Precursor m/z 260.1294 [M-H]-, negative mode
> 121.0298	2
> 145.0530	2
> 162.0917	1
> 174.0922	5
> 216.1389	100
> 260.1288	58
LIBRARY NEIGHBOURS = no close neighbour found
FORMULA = C15H19NO3
PRECURSOR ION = C15H18NO3-
FRAGMENTS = 216.1389 C14H18NO-; 174.0922 C11H12NO-
SMILES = CC(C)N(C(=O)c1cccc(C(=O)O)c1)C1CCC1
INSTRUMENT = Bruker timsTOF Pro 2
COLLISION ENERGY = stepped 20/40/60 eV
CCS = 179.9
